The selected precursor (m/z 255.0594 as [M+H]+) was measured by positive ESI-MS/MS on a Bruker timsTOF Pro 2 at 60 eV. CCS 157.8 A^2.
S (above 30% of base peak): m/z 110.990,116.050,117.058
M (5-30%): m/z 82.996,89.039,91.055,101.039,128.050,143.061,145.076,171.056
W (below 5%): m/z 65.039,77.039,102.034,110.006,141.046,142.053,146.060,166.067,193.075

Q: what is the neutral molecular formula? C14H10N2OS. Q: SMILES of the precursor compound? O=C(Nc1cnc2ccccc2c1)c1cccs1.
